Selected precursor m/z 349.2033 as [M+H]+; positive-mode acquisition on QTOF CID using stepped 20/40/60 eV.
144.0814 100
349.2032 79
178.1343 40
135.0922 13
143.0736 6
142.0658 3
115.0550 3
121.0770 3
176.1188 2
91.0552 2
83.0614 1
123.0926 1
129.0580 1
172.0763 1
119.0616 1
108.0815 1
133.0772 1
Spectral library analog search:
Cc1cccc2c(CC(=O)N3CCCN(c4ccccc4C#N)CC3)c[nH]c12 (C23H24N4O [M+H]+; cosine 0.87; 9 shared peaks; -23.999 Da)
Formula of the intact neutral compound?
C21H24N4O
Molecular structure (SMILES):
Cc1ccncc1N1CCN(C(=O)Cc2c[nH]c3c(C)cccc23)CC1
